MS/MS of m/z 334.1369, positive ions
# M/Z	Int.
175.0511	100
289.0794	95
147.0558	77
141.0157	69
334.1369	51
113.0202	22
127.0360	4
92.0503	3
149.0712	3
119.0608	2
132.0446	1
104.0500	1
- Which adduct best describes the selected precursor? [M+H]+
- Write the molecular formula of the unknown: C17H17F2N3O2
- Key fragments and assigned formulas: 289.0794 C15H11F2N2O2+; 175.0511 C9H7N2O2+; 147.0558 C8H7N2O+
- Putative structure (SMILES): CN(C)Cc1ccc(C(N)=O)cc1NC(=O)c1cc(F)ccc1F
- Which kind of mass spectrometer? Bruker timsTOF Pro 2
- CE: 20/40/60 eV combined
- CCS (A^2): 179.8
